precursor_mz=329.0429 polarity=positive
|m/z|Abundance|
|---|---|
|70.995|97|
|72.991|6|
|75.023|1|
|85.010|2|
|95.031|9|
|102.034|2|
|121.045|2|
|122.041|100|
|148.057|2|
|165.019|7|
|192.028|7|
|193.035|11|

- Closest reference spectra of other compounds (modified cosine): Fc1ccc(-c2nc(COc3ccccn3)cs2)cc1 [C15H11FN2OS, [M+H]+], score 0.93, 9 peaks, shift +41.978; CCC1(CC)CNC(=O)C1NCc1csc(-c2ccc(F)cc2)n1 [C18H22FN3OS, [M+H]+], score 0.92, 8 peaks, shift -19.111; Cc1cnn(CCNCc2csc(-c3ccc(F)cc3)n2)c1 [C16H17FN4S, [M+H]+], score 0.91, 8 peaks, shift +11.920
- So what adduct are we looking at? [M+H]+
- What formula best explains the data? C13H13FN2O3S2
- Interpreted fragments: 192.028 C10H7FNS+; 95.031 C6H4F+
- Detected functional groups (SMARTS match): amide, sulfone, benzene ring, thiazole, aryl fluoride
- Enter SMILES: CNC(=O)CS(=O)(=O)Cc1csc(-c2ccc(F)cc2)n1
- Which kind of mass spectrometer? Bruker timsTOF Pro 2
- CE: 60 eV
- CCS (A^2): 168.1
